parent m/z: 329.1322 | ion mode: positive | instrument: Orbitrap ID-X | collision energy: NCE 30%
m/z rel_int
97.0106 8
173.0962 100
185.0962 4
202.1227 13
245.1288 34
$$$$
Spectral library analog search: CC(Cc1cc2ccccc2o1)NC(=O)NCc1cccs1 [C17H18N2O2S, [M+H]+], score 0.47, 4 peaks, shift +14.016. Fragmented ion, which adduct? [M+H]+. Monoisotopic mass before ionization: 328.1245. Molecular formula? C18H20N2O2S. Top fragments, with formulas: 245.1288 C14H17N2O2+; 202.1227 C13H16NO+; 173.0962 C12H13O+. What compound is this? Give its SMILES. Cc1cc2c(cc1C)C1CC(C)(O2)N(Cc2cccs2)C(=O)N1.
